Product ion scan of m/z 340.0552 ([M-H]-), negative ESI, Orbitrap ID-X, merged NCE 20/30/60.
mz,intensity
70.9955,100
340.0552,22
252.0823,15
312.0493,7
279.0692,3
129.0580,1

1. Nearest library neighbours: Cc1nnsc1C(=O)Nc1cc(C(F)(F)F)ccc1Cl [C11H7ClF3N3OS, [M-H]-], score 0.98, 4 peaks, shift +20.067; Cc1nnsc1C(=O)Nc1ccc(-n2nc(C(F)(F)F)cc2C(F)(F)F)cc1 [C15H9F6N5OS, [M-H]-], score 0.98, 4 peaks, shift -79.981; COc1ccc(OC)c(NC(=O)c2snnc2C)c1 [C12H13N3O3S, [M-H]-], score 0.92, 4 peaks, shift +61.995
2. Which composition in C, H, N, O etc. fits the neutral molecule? C17H12FN3O2S
3. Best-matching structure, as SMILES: Cc1nnsc1C(=O)Nc1ccc(C(=O)c2ccc(F)cc2)cc1
